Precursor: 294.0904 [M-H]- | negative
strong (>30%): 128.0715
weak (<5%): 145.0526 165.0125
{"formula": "C15H18ClNO3", "smiles": "CC1(C(=O)O)CCN(C(=O)CCc2ccccc2Cl)C1", "name": "1-[3-(2-chlorophenyl)propanoyl]-3-methylpyrrolidine-3-carboxylic acid", "instrument": "Bruker timsTOF Pro 2", "collision_energy": "40 eV", "ccs": "168.5"}
